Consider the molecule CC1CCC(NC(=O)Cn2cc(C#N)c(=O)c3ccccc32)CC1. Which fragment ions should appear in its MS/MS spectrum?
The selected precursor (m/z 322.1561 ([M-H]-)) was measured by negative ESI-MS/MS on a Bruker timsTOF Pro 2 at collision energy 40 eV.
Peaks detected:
strong (>30%): 169.0407 [C10H5N2O-]
medium (5-30%): 153.0457 [C10H5N2-] 182.0479 [C11H6N2O-] 183.0565 [C11H7N2O-]
weak (<5%): 154.0528 [C10H6N2-] 156.0454 [C10H6NO-]
